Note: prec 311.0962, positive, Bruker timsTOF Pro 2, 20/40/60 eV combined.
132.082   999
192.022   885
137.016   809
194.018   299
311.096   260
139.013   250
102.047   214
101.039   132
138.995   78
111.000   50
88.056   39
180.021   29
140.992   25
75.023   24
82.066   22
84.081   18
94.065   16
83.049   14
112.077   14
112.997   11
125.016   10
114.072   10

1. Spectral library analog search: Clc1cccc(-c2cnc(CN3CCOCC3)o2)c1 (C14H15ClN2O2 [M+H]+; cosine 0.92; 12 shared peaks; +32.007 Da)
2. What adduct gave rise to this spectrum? [M+H]+
3. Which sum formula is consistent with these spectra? C15H16ClFN2O2
4. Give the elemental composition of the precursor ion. C15H17ClFN2O2+
5. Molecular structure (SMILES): OCC1CC(F)CN1Cc1ncc(-c2cccc(Cl)c2)o1
